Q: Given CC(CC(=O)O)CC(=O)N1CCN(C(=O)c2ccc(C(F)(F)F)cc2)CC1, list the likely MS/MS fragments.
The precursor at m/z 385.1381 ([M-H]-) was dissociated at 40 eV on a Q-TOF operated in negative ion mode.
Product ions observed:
| m/z | rel. int. |
|---|---|
| 257.092 | 100 |
| 214.049 | 18 |
| 201.041 | 3 |
| 188.033 | 7 |
| 170.081 | 3 |
| 145.027 | 71 |
| 127.040 | 18 |
| 126.092 | 13 |
| 111.056 | 4 |
| 85.030 | 3 |
| 84.046 | 3 |
| 83.051 | 63 |
Collision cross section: 190.9
